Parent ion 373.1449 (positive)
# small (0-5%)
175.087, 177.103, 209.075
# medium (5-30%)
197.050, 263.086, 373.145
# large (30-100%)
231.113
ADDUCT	[M+H]+
NEUTRAL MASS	372.1368
FORMULA	C17H20N6O2S
NAME	3-[(1-cyclopropyl-1H-1,2,3,4-tetrazol-5-yl)sulfanyl]-N-[4-(2-oxopyrrolidin-1-yl)phenyl]propanamide
SMILES	O=C(CCSc1nnnn1C1CC1)Nc1ccc(N2CCCC2=O)cc1
INSTRUMENT	Bruker timsTOF Pro 2
COLLISION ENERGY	20 eV
CCS	178.5
